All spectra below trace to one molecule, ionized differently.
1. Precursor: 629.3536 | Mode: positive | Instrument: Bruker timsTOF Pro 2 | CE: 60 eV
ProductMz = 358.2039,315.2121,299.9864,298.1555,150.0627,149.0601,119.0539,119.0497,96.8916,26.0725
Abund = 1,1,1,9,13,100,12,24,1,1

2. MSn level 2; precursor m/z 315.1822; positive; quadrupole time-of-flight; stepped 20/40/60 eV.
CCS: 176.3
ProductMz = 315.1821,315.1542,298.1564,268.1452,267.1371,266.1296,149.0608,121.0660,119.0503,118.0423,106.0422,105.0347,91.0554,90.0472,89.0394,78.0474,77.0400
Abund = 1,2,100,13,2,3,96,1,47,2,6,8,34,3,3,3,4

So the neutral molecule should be 314.1732 from 629.3536 as [2M+H]+, 314.1749 from 315.1822 as [M+H]+.
Formula: C17H22N4O2
Fragments: from the [2M+H]+ precursor, 298.1555 C17H20N3O2+; 149.0601 C9H9O2+; 119.0497 C8H7O+
Smiles: c1cc(CN)cc(C(=O)N2CCc3c(ncn3CC)C2)c1OC
